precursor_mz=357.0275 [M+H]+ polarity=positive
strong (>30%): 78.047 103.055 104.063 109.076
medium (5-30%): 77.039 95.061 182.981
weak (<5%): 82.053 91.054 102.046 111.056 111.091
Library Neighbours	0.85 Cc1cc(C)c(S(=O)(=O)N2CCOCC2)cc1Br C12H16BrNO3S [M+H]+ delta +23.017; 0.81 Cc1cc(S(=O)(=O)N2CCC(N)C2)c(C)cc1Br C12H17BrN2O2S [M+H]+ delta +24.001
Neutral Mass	356.0194
Formula	C14H17BrN2O2S
Precursor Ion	C14H18BrN2O2S+
Smiles	CCc1nc(C)cn1S(=O)(=O)c1cc(Br)c(C)cc1C
Instrument	Bruker timsTOF Pro 2
Collision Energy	60 eV
Ccs	170.6
